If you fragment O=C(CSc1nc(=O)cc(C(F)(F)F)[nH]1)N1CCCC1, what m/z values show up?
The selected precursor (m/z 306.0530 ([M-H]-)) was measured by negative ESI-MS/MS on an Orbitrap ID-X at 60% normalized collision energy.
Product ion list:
Major, 30-100%: m/z 57.9750 / 160.9958 / 163.0114 / 166.9773 / 206.9834
Moderate, 5-30%: m/z 41.9980 / 92.9949 / 207.9912 / 234.9781
Minor, 0-5%: m/z 70.9827 / 135.0169 / 155.0054
